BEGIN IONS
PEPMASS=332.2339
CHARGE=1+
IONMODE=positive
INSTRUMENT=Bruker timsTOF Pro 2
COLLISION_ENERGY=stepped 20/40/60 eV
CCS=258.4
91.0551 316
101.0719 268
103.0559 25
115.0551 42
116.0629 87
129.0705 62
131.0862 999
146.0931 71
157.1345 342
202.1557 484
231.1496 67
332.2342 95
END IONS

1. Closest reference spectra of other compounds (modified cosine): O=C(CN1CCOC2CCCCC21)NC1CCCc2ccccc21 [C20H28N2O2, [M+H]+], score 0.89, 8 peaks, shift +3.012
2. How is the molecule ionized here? [M+H]+
3. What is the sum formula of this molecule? C19H29N3O2
4. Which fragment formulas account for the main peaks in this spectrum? 231.1496 C14H19N2O+, 202.1557 C9H20N3O2+, 157.1345 C8H17N2O+, 146.0931 C5H12N3O2+, 131.0862 C10H11+, 116.0629 C9H8+, 101.0719 C4H9N2O+, 91.0551 C7H7+
5. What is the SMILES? CN(CC(=O)NC1CCCc2ccccc21)CC(=O)NC(C)(C)C
